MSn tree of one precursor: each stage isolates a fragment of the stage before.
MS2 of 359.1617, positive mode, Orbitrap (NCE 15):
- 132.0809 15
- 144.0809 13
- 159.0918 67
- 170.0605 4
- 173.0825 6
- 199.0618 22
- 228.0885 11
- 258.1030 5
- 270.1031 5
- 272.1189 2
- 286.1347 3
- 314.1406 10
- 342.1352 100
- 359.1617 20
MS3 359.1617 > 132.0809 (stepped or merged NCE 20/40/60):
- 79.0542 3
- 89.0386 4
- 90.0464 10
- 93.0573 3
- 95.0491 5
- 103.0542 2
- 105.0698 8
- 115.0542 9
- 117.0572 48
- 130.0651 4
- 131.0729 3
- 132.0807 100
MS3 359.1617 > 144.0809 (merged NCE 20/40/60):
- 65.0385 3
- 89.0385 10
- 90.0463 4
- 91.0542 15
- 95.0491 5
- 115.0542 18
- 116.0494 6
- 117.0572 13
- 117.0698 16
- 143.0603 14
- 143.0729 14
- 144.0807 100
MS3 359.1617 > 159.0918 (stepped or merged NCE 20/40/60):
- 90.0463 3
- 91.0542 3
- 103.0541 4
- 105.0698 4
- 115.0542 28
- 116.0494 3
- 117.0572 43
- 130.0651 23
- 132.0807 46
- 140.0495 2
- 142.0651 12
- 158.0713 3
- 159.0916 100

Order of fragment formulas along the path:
C20H19N6O+ -(C11H9N5O)-> C9H10N+
C20H19N6O+ -(C10H9N5O)-> C10H10N+
C20H19N6O+ -(C10H8N4O)-> C10H11N2+
Which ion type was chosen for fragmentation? [M+H]+. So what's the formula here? C20H18N6O. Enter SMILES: c1cc2nccnc2cc1C=NNC(=O)C(N)Cc1c[nH]c2ccccc12. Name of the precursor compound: Rhosin.
